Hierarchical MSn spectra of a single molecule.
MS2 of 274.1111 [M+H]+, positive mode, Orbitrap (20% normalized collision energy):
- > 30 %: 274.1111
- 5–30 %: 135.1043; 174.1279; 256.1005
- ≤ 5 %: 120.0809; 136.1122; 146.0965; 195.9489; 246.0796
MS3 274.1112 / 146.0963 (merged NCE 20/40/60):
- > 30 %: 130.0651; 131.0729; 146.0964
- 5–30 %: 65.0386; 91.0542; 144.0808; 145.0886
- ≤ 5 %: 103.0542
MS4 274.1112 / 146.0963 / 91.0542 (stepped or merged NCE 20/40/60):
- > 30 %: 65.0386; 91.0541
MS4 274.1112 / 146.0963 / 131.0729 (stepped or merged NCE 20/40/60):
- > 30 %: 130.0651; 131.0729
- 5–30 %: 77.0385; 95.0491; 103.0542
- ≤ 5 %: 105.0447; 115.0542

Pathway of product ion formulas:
C12H20NO4S+, minus C2H8O4S gives C10H12N+, minus C3H5N gives C7H7+
C12H20NO4S+, minus C2H8O4S gives C10H12N+, minus CH3 gives C9H9N+
FORMULA: C12H19NO4S
CLASS: Toluenes
SMILES: C(C)N(CC(O)CS(=O)(=O)O)c1cccc(C)c1
